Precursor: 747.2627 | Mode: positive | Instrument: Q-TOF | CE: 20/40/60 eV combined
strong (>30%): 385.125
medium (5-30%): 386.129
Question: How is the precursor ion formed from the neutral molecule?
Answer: [2M+Na]+
Question: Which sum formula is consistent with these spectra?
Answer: C18H17F3N4O
